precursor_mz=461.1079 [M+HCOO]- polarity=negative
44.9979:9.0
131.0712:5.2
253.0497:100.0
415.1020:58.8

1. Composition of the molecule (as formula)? C21H20O9
2. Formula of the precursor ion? C22H21O11-
3. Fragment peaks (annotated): 415.1020 C21H19O9-; 253.0497 C15H9O4-; 44.9979 CHO2-
4. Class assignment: Isoflavonoid O-glycosides
5. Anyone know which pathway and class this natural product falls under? Shikimates and Phenylpropanoids / Isoflavonoids
6. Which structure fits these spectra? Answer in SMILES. O=c1c(-c2ccc(O)cc2)coc2cc(OC3OC(CO)C(O)C(O)C3O)ccc12
7. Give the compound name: Daidzin
8. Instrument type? Orbitrap ID-X
9. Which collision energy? NCE 20%
